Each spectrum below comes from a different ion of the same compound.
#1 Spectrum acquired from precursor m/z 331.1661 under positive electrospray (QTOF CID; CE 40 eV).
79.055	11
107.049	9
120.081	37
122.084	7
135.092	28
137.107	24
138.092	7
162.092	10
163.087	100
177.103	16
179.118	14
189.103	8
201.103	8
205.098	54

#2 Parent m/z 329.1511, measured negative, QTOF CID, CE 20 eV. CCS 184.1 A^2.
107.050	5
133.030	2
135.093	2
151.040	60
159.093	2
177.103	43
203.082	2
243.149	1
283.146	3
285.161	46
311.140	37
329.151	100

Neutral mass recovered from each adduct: 330.1588 from 331.1661 as [M+H]+; 330.1584 from 329.1511 as [M-H]-.
Molecular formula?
C18H22N2O4
Annotate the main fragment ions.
from the [M+H]+ precursor, 205.098 C11H13N2O2+; 163.087 C9H11N2O+; 137.107 C8H13N2+; 135.092 C8H11N2+; 120.081 C8H10N+
Write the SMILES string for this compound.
CC(=O)Nc1c(C)ccc(NC(=O)C2CC=CCC2C(=O)O)c1C
Which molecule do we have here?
6-[(3-acetamido-2,4-dimethylphenyl)carbamoyl]cyclohex-3-ene-1-carboxylic acid
